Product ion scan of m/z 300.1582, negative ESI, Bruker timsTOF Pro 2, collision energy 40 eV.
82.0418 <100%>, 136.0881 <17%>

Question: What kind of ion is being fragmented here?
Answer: [M-H]-
Question: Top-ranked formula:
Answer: C14H19N7O
Question: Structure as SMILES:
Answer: O=C(Nc1ccnn1C1CCC1)NC1CCCn2ncnc21
